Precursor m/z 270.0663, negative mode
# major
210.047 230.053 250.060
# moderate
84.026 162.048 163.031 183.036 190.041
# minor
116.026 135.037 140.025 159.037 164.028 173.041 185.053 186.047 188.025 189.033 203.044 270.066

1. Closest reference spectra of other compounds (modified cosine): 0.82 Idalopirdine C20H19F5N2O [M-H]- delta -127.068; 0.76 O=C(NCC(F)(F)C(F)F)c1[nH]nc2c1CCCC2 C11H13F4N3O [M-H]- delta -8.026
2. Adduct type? [M-H]-
3. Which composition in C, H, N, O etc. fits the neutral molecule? C12H9F4N3
4. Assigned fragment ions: 250.060 C12H7F3N3-, 230.053 C12H6F2N3-, 210.047 C12H5FN3-, 183.036 C11H4FN2-, 163.031 C11H3N2-, 162.048 C8H5FN3-, 84.026 C4H3FN-
5. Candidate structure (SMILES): Fc1ccc2ncnc(NC3CC3C(F)(F)F)c2c1
6. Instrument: Bruker timsTOF Pro 2
7. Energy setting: stepped 20/40/60 eV
8. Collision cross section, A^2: 161.8
